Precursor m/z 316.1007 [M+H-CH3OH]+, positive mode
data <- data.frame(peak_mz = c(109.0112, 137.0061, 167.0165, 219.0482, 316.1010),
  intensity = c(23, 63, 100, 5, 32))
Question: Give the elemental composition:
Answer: C18H21NO4S
Question: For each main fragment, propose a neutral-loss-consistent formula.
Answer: 219.0482 C12H11O2S+; 167.0165 C8H7O2S+; 137.0061 C7H5OS+; 109.0112 C6H5S+
Question: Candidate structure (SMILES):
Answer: COCc1ccc(C2CCCN2C(=O)c2cc3c(s2)CCOC3)o1
Question: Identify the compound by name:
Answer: 2-[5-(methoxymethyl)furan-2-yl]-1-{4H,6H,7H-thieno[3,2-c]pyran-2-carbonyl}pyrrolidine
Question: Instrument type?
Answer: Bruker timsTOF Pro 2
Question: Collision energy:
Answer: 20/40/60 eV combined
Question: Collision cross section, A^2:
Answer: 172.7
